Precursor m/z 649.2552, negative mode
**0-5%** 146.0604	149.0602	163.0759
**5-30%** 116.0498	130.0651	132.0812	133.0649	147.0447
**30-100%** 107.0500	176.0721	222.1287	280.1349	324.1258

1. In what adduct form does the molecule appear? [2M-H]-
2. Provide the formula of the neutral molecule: C19H19NO4
3. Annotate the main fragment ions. 324.1258 C19H18NO4-; 280.1349 C18H18NO2-; 222.1287 C16H16N-; 176.0721 C10H10NO2-; 107.0500 C7H7O-
4. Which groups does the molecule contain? carboxylic acid, amide, benzene ring
5. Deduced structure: Cc1cccc(OCC(=O)N2CC(CC(=O)O)c3ccccc32)c1
6. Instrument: Bruker timsTOF Pro 2
7. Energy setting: 60 eV
8. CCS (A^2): 246.6
